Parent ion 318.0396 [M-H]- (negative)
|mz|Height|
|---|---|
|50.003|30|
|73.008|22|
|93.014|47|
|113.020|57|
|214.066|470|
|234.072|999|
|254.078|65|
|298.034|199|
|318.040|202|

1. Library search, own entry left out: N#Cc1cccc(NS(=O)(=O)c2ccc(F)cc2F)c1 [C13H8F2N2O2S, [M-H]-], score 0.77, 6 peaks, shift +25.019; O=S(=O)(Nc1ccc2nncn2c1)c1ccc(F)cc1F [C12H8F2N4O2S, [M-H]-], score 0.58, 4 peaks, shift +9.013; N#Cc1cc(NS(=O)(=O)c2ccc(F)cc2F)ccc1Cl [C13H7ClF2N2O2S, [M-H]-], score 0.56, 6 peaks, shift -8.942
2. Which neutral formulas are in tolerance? C11H11F6NOS (+1.0 ppm), C13H10ClN5O3 (-1.1 ppm), C16H11F2NO2S (-3.1 ppm), C16H8F3NO3 (+3.9 ppm); 40 CHNOPSFCl formulas within 5 ppm
3. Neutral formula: C16H11F2NO2S
4. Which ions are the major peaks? 298.034 C16H9FNO2S-, 113.020 C6H3F2-, 93.014 C6H2F-
5. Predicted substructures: aniline nitrogen, sulfonamide, benzene ring, aryl fluoride
6. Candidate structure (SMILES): O=S(=O)(Nc1ccc2ccccc2c1)c1c(F)cccc1F
7. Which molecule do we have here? 2,6-difluoro-N-(2-naphthyl)benzenesulfonamide
8. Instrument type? Orbitrap ID-X, MSn scans merged into one pseudo-MS2
9. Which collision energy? stepped or merged NCE 20/30/40/60
